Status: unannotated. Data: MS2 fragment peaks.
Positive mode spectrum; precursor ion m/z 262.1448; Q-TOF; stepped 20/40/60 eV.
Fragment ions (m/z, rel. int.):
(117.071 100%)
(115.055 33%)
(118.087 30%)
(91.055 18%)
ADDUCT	[M+H]+
NEUTRAL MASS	261.1365
PRECURSOR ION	C15H20NO3+
FRAGMENTS	118.087 C5H12NO2+; 117.071 C9H9+; 115.055 C9H7+; 91.055 C7H7+
DIAGNOSTIC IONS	91.055 = benzyl/tropylium
FORMULA	C15H19NO3
RDBE	7
GROUPS	ester; amide; methoxy; benzene ring
SMILES	N(C)(C(=O)C1CCc2ccccc21)C(C)C(=O)OC
NAME	methyl 2-[1-(2,3-dihydro-1H-inden-1-yl)-N-methylformamido]propanoate
